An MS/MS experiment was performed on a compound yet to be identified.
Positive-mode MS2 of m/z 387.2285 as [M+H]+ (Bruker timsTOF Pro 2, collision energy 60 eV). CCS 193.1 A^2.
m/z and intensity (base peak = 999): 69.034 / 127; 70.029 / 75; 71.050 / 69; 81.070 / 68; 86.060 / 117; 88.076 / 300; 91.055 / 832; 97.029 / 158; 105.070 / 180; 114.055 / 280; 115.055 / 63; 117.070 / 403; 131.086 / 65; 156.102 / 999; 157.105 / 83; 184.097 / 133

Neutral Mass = 386.2206
Precursor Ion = C22H31N2O4+
Fragments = 156.102 C8H14NO2+, 117.070 C9H9+, 114.055 C5H8NO2+, 91.055 C7H7+, 88.076 C4H10NO+
Formula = C22H30N2O4
Rdbe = 9
Groups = amide; benzene ring; morpholine; pyrrolidine
Smiles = c1ccccc1CC1(C)CCCN1C(=O)C1CCC(C(=O)N2CCOCC2)O1
Name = rac-4-[(2R,5S)-5-(2-benzyl-2-methylpyrrolidine-1-carbonyl)oxolane-2-carbonyl]morpholine
